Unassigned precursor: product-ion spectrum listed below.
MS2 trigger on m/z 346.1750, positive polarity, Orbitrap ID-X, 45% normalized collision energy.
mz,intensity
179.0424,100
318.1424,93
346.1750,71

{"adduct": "[M+Na]+", "formula": "C16H25N3O4", "smiles": "CCOC(=O)C1CCN(C(=O)c2cn(CC)nc2OCC)CC1"}
